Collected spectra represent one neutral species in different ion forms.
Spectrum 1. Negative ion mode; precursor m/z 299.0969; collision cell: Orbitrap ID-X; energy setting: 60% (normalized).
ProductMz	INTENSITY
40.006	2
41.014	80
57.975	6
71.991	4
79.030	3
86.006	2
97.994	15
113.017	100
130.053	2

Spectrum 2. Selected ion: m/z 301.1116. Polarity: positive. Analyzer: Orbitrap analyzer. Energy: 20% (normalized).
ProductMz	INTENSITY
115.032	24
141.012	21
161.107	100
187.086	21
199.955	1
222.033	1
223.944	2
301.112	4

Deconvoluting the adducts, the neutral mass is 300.1042 from 299.0969 as [M-H]-; 300.1043 from 301.1116 as [M+H]+.
FORMULA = C15H16N4OS
FRAGMENTS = from the [M-H]- precursor, 113.017 C4H5N2S-; 97.994 C3H2N2S-; 41.014 CHN2-
SMILES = CCn1cc(NC(=O)Nc2nc(C)cs2)c2ccccc21
